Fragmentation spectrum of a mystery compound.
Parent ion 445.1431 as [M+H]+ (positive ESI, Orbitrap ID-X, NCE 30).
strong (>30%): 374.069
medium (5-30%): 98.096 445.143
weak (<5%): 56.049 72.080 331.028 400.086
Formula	C22H22ClFN4O3
Smiles	c1c(-n2c(N3CCN(CC)CC3)nc3cc(C(=O)OC)ccc3c2=O)ccc(F)c1Cl
